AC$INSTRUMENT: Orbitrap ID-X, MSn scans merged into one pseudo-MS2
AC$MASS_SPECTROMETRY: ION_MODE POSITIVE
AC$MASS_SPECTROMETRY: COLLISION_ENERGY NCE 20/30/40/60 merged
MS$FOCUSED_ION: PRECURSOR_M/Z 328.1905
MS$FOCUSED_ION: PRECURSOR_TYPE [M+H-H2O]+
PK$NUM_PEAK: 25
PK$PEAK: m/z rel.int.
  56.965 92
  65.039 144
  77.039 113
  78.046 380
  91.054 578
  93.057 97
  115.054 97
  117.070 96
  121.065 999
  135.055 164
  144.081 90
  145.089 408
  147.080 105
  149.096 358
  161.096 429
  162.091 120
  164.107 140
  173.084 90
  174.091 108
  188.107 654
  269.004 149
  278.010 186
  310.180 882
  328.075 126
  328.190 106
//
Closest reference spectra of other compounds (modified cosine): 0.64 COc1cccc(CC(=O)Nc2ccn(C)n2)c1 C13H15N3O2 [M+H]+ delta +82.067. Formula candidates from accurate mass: C20H27NO4 (-0.6 ppm), C11H29FN5O4P (-1.0 ppm), C15H28ClN5O2 (+1.8 ppm), C17H28FNO5 (-3.9 ppm); 17 CHNOPSFCl formulas within 5 ppm. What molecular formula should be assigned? C20H27NO4. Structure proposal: COc1ccc(C(O)C(C)NC(C)C(O)c2ccc(OC)cc2)cc1. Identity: 2-{[2-hydroxy-2-(4-methoxyphenyl)-1-methylethyl]amino}-1-(4-methoxyphenyl)-1-propanol.
